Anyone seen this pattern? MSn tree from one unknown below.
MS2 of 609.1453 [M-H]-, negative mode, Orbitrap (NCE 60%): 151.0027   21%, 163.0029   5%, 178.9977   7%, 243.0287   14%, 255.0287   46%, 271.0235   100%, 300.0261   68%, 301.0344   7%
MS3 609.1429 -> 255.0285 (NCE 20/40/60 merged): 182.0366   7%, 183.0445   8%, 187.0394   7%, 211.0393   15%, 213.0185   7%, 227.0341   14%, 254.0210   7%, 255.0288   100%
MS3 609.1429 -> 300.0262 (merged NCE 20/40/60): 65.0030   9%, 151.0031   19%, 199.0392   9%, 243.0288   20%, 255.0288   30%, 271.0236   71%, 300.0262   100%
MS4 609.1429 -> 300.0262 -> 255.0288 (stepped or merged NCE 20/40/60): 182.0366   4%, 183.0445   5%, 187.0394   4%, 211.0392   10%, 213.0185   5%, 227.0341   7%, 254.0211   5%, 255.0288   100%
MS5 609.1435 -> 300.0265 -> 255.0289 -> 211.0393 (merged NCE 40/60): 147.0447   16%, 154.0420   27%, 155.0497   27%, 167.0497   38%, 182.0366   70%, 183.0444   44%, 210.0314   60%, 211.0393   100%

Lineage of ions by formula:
C27H29O16- -(C13H22O11)-> C14H7O5-
C27H29O16- -(C12H21O9)-> C15H8O7- -(CHO2)-> C14H7O5- -(CO2)-> C13H7O3-
What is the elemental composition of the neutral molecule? C27H30O16
NP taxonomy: Shikimates and Phenylpropanoids > Flavonoids
Deduced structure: CC1OC(OCC2OC(Oc3c(-c4ccc(O)c(O)c4)oc4cc(O)cc(O)c4c3=O)C(O)C(O)C2O)C(O)C(O)C1O
Name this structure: RUTIN
Occurs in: Hypericum perforatum, Styphnolobium japonicum, Vitis vinifera, Ginkgo biloba and others
